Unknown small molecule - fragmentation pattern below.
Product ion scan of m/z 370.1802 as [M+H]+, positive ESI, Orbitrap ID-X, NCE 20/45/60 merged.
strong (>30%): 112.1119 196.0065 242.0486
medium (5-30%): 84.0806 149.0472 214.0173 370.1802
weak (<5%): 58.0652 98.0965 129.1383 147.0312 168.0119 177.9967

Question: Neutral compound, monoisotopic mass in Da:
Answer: 369.1722
Question: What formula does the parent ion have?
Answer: C17H28N3O4S+
Question: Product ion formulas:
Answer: 242.0486 C10H12NO4S+; 214.0173 C8H8NO4S+; 196.0065 C8H6NO3S+; 112.1119 C7H14N+; 84.0806 C5H10N+
Question: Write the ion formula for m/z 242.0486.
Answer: C10H12NO4S+
Question: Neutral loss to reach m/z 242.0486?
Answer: C7H16N2
Question: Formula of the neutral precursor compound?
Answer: C17H27N3O4S
Question: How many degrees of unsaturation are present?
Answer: 6
Question: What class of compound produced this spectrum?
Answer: Benzene and substituted derivatives / Benzoic acids and derivatives
Question: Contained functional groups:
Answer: amide, sulfone, methoxy, tertiary amine, aniline nitrogen, benzene ring, pyrrolidine
Question: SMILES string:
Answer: CCN1CCCC1CNC(=O)c1cc(S(=O)(=O)CC)c(N)cc1OC
Question: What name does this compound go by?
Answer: amisulpride
